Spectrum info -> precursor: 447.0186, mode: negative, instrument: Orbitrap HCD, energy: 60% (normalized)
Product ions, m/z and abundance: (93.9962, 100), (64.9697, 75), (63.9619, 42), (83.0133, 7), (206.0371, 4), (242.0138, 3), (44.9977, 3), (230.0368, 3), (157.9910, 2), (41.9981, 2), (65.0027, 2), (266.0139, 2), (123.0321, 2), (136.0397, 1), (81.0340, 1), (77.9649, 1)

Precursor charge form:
[M+HCOO]-
Which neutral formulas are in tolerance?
C16H16Cl2N2O4S (-1.0 ppm), C20H12F2O3S2 (+2.0 ppm), C17H8ClF5N2O2 (+2.4 ppm), C17H12Cl2N6S (-4.3 ppm); 138 CHNOPSFCl formulas within 5 ppm
Neutral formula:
C16H16Cl2N2O4S
Peak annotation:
93.9962 CH4NO2S-; 64.9697 HO2S-; 63.9619 O2S-
Contained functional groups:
amide, sulfonamide, benzene ring, furan, aryl chloride
Output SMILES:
CNS(=O)(=O)c1cc(C(=O)N2CCc3c(Cl)cc(Cl)cc3C2)c(C)o1
Proposed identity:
4-(5,7-dichloro-1,2,3,4-tetrahydroisoquinoline-2-carbonyl)-N,5-dimethylfuran-2-sulfonamide
